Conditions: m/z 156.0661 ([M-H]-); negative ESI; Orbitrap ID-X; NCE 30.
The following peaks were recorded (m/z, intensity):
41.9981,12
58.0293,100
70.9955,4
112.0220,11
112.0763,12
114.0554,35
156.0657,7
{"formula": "C7H11NO3", "smiles": "CC(=O)N1CCC(C(=O)O)C1"}
